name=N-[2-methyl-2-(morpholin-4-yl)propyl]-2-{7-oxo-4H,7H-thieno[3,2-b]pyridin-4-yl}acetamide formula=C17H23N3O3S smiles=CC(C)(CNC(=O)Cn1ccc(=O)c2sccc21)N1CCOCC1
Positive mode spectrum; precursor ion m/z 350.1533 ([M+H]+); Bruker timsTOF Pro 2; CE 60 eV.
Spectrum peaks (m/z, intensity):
No.|Ion m/z|abundance|label
1|84.0813|0.039|C5H10N+
2|109.0110|0.037|
3|110.0067|0.053|
4|136.0225|0.380|C7H6NS+
5|138.0020|0.146|
6|142.1237|0.034|C8H16NO+
7|152.0177|0.841|C7H6NOS+
8|154.0137|0.036|
9|164.0172|1.000|C8H6NOS+
10|166.0318|0.028|C8H8NOS+
11|192.0123|0.168|C9H6NO2S+
12|263.0855|0.092|C13H15N2O2S+
CCS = 148.5
